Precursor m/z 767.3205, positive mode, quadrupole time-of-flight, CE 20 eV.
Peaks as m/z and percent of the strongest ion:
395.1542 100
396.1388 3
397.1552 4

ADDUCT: [2M+Na]+
FORMULA: C21H22F2N2O2
PRECURSOR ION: C42H44F4N4NaO4+
RDBE: 11
